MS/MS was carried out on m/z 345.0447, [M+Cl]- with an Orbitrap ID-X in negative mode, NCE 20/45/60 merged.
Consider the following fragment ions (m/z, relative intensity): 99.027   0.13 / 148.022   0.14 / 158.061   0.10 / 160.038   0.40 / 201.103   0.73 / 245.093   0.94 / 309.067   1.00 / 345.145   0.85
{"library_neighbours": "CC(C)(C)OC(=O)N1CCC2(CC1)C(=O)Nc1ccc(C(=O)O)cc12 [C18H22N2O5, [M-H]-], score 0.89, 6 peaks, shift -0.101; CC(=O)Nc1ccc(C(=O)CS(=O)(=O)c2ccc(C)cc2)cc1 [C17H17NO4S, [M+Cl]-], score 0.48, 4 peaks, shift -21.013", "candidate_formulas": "C17H11FN2O3 (-0.2 ppm), C15H13F3N2S (+0.5 ppm), C13H10N8S (+1.2 ppm), C10H16F5O3P (-1.4 ppm), C10H8F2N8O2 (+4.7 ppm); 33 CHNOPSFCl formulas within 5 ppm", "formula": "C15H13F3N2S", "fragments": "309.067 C15H12F3N2S-, 160.038 C7H5F3N-, 148.022 C8H6NS-", "rdbe": "9", "smiles": "c1cccc(CNC(=S)Nc2cccc(C(F)(F)F)c2)c1"}
